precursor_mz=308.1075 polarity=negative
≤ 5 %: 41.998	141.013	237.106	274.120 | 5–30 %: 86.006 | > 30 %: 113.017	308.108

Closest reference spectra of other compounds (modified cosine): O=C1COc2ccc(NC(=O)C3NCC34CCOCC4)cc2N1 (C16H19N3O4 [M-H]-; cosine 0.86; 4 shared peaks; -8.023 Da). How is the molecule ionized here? [M-H]-. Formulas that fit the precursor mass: C14H19N3O3S (+0.2 ppm), C12H13F2N7O (-0.6 ppm), C14H16F5NO (-1.4 ppm), C13H21ClFNO4 (+1.5 ppm), C9H19F4N3O2S (+4.4 ppm); 17 CHNOPSFCl formulas within 5 ppm. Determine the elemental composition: C14H19N3O3S. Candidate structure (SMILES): Cc1ncc(NC(=O)C(=O)NC2CC3CC(CO)CC32)s1. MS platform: Orbitrap ID-X. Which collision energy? NCE 30%.
